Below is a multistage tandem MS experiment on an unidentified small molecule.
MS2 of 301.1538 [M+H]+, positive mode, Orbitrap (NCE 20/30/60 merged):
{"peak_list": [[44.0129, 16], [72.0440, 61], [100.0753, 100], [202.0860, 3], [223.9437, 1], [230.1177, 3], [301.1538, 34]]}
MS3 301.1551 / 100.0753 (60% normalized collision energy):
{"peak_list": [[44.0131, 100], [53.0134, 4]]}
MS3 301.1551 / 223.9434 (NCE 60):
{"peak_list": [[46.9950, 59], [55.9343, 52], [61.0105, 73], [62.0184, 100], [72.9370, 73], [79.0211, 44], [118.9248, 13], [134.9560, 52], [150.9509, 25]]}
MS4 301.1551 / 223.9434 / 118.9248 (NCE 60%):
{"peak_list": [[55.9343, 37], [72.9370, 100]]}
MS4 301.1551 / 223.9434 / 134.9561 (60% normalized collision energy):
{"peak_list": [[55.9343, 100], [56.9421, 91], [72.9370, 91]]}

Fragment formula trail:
C17H21N2O3+, minus C12H11NO2 gives C5H10NO+
1. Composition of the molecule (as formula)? C17H20N2O3
2. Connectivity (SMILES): CCN(CC)C(=O)Oc1cc(=O)n2c3c(cccc13)CCC2
